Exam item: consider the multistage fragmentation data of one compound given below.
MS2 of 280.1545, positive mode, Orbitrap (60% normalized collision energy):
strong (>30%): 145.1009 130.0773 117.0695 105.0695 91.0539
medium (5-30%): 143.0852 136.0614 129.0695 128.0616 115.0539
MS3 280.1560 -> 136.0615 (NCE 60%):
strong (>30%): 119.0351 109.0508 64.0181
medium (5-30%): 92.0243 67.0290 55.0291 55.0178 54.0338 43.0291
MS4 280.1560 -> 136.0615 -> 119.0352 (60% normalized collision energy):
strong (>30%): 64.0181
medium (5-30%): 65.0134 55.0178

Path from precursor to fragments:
C16H18N5+ -(C11H12)-> C5H6N5+ -(H3N)-> C5H3N4+
Q: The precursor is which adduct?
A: [M+H]+
Q: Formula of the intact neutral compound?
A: C16H17N5
Q: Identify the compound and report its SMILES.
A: c1ccc2c(c1)CCCC2CNc1ncnc2[nH]ncc12
